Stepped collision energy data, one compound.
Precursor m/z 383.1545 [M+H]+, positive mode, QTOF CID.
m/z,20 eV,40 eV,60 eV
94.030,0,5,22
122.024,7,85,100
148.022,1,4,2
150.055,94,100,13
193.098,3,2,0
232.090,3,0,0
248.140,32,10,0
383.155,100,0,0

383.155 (C20H23N4O2S+) dominates at low energy and 122.024 (C6H4NO2+) at high energy.
FRAGMENTS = 248.140 C13H18N3O2+, 150.055 C8H8NO2+, 122.024 C6H4NO2+, 94.030 C5H4NO+
FORMULA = C20H22N4O2S
SMILES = CCOc1ccc(C(=O)N2CCN(Cc3nc4ccccc4s3)CC2)cn1
NAME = 2-{[4-(6-ethoxypyridine-3-carbonyl)piperazin-1-yl]methyl}-1,3-benzothiazole
